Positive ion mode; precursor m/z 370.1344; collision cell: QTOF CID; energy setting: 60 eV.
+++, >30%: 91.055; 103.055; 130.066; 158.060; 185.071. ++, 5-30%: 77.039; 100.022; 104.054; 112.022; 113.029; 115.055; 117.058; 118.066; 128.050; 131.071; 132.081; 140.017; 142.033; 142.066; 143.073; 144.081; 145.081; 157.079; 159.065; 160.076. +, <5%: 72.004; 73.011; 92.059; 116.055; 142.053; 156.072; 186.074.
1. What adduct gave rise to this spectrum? [M+H]+
2. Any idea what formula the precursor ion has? C18H20N5O2S+
3. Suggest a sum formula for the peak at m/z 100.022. C4H6NS+
4. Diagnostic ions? 77.039 = phenyl
5. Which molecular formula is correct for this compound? C18H19N5O2S
6. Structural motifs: amide; benzene ring; morpholine; thiazole
7. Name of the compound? 3-(4-methyl-1,3-thiazol-2-yl)-4-[1-(3-methylphenyl)-1H-1,2,3-triazole-4-carbonyl]morpholine
8. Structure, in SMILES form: Cc1cccc(-n2cc(C(=O)N3CCOCC3c3nc(C)cs3)nn2)c1
